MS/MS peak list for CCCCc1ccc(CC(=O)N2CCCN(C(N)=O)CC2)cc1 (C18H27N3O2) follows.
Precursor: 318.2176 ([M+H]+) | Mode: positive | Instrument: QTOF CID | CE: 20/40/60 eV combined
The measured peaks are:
84.081 | 7 (C5H10N+) / 91.055 | 54 (C7H7+) / 99.056 | 10 (C4H7N2O+) / 99.093 | 12 (C5H11N2+) / 101.108 | 100 (C5H13N2+) / 105.070 | 16 (C8H9+) / 127.087 | 86 (C6H11N2O+) / 144.114 | 12 (C6H14N3O+) / 147.117 | 69 (C11H15+) / 275.213 | 27 (C17H27N2O+) /
301.192 | 29 (C18H25N2O2+) / 318.219 | 22 (C18H28N3O2+)
CCS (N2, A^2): 182.6
